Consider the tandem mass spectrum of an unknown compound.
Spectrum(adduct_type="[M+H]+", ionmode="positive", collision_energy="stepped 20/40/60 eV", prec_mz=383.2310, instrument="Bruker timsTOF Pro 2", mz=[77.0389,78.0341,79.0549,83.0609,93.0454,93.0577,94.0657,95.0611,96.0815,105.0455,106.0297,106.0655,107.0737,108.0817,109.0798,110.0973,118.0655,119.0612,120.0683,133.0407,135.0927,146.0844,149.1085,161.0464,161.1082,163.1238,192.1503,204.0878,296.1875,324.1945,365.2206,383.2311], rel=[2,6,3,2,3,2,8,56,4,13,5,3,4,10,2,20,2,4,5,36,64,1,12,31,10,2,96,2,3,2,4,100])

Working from [M+H]+: M = 383.2310 - 1.0073 = 382.2237 Da.
Of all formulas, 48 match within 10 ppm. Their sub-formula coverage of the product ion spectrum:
C16H27FN8O2 -1.0 ppm, 100%
C19H26N8O +2.0 ppm, 100%
C16H30N8OS -6.8 ppm, 98%
Fragment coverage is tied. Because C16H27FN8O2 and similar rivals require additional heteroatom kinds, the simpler C19H26N8O is chosen (+2.0 ppm; RDBE 11).
Taking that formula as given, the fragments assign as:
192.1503 C11H18N3+, loss of C8H9N5O
161.1082 C10H13N2+, loss of C9H14N6O
161.0464 C7H5N4O+, loss of C12H22N4
149.1085 C9H13N2+, loss of C10H14N6O
135.0927 C8H11N2+, loss of C11H16N6O
110.0973 C7H12N+, loss of C12H15N7O
108.0817 C7H10N+, loss of C12H17N7O
105.0455 C6H5N2+, loss of C13H22N6O
95.0611 C5H7N2+, loss of C14H20N6O
Which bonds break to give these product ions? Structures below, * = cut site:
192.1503 *CC1CCCN(C)C1c1cnn(C)c1
161.0464 *C(=O)c1cnc2c(c1)nnn2C
110.0973 *CC1CCCN(C)C1*
108.0817 *CC1CCCN(C)C1*
So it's CN(CC1CCCN(C)C1c1cnn(C)c1)C(=O)c1cnc2c(c1)nnn2C, which fits C19H26N8O.
